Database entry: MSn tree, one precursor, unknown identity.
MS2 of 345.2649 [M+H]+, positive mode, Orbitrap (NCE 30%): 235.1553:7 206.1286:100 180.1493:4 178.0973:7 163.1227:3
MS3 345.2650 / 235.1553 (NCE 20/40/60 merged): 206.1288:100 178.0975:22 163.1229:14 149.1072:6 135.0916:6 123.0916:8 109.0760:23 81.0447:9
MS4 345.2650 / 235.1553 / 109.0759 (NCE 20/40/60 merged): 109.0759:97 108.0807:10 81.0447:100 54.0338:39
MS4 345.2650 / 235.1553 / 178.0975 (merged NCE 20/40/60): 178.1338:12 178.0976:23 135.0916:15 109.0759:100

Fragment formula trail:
C20H33N4O+, minus C8H14 gives C12H19N4O+, minus C6H10N2O gives C6H9N2+
C20H33N4O+, minus C8H14 gives C12H19N4O+, minus C3H7N gives C9H12N3O+
1. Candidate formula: C20H32N4O
2. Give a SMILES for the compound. CCn1cc(C2CCN(C(=O)NCCC3=CCCCCC3)CC2)cn1
